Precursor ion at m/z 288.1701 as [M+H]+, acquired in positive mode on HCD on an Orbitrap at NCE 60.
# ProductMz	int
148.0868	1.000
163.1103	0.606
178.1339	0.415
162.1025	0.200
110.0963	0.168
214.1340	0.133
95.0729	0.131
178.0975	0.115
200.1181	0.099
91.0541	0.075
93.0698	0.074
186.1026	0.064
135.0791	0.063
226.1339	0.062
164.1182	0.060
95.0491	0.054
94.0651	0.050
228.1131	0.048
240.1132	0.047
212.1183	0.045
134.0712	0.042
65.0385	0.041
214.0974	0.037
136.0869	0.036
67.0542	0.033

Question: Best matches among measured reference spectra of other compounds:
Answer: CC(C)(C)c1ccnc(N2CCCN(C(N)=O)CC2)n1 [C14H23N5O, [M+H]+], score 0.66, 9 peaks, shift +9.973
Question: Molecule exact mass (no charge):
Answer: 287.1634
Question: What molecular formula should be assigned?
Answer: C16H21N3O2
Question: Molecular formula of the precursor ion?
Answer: C16H22N3O2+
Question: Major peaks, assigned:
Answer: 214.1340 C13H16N3+; 178.1339 C10H16N3+; 178.0975 C9H12N3O+; 163.1103 C9H13N3+; 162.1025 C9H12N3+; 148.0868 C8H10N3+; 110.0963 C7H12N+; 95.0729 C6H9N+
Question: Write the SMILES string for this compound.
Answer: CC(C)(C)c1ccnc(N2CCOC(c3ccco3)C2)n1
